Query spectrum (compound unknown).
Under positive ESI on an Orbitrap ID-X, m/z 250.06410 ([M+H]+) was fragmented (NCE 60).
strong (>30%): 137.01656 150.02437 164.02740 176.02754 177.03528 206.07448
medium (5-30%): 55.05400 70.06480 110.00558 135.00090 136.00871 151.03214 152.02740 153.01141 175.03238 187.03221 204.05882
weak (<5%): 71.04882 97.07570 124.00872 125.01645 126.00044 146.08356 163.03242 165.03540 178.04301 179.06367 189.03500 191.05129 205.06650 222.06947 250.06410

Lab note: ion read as [M+H]+, so M = 250.06410 - 1.0073 = 249.0568 Da.
Accurate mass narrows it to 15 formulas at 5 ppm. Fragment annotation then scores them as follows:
C10H13ClFNO3 +0.1 ppm, 60%
C11H11N3O2S -1.5 ppm, 100%
C5H10F3N3O5 -1.7 ppm, 69%
C8H9F2N3O4 +2.9 ppm, 50%
Preferred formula C11H11N3O2S -- -1.5 ppm, RDBE 8, strongest fragment support.
Candidate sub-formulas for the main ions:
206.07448 C10H12N3S+, loss of carbon dioxide (CO2)
204.05882 C10H10N3S+, loss of formic acid (or H2O + CO) (CH2O2)
177.03528 C8H7N3S+, loss of C3H5O2
176.02754 C8H6N3S+, loss of C3H6O2
164.02740 C7H6N3S+, loss of C4H6O2
152.02740 C6H6N3S+, loss of C5H6O2
137.01656 C6H5N2S+, loss of C5H7NO2
136.00871 C6H4N2S+, loss of C5H8NO2
135.00090 C6H3N2S+, loss of C5H9NO2
The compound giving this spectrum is 1-{thieno[2,3-d]pyrimidin-4-yl}pyrrolidine-2-carboxylic acid, C11H11N3O2S, SMILES C1(C(=O)O)CCCN1c1ncnc2sccc12.
